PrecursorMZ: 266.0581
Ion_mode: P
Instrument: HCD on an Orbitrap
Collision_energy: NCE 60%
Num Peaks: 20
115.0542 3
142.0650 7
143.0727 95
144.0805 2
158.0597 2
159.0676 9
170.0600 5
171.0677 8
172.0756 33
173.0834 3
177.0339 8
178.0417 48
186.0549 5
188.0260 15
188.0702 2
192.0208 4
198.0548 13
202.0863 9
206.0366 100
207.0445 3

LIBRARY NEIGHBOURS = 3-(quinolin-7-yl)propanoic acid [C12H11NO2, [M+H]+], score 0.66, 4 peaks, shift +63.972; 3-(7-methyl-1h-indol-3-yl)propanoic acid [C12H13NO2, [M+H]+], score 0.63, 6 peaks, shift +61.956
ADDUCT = [M+H]+
FORMULA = C13H12ClNO3
GROUPS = ester; alcohol; methoxy; benzene ring; pyridine; aryl chloride
SMILES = COC(=O)C(O)c1c(C)nc2ccccc2c1Cl
